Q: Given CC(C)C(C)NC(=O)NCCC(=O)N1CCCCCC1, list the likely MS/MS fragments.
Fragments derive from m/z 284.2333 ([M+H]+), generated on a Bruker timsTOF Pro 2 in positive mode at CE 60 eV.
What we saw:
intense [over 30%]	83.0856 [C6H11+] 98.0976 [C6H12N+] 100.1128 [C6H14N+] 126.0922 [C7H12NO+] 154.1237 [C9H16NO+]
moderate [5 to 30%]	81.0704 [C6H9+] 84.0805 [C5H10N+] 126.1290 [C8H16N+] 142.1230 [C8H16NO+]
faint [up to 5%]	70.0665 [C4H8N+]
Ion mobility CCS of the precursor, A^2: 175.1
